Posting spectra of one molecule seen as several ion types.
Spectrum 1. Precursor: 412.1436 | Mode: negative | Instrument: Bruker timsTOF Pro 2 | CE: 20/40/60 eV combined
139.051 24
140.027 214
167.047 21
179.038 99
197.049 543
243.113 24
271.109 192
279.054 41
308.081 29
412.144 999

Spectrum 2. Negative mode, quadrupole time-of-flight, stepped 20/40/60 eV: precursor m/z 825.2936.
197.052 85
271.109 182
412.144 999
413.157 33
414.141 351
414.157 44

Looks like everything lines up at 413.1509 from 412.1436 as [M-H]-, 413.1504 from 825.2936 as [2M-H]- neutral.
{"formula": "C22H24ClN3O3", "fragments": "from the [2M-H]- precursor, 412.144 C22H23ClN3O3-, 271.109 C15H15N2O3-", "smiles": "Cc1c(Cl)cccc1NC(=O)CNC(=O)C1CC(=O)N(CCc2ccccc2)C1"}
